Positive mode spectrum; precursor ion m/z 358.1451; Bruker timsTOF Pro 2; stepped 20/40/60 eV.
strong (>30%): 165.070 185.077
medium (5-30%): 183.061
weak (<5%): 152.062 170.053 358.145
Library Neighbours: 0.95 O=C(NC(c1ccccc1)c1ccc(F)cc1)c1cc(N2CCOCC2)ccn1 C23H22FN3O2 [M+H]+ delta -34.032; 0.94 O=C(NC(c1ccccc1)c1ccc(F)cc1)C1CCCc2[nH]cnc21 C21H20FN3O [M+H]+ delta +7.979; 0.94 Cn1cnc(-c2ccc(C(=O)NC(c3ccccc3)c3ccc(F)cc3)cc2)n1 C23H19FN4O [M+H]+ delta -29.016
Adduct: [M+H]+
Formula: C20H20FNO4
Precursor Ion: C20H21FNO4+
Fragments: 185.077 C13H10F+; 183.061 C13H8F+
Smiles: CC1CC(C(=O)NC(c2ccccc2)c2ccc(F)cc2)OC1C(=O)O
Name: rac-(2R,3R,5R)-5-{[(4-fluorophenyl)(phenyl)methyl]carbamoyl}-3-methyloxolane-2-carboxylic acid
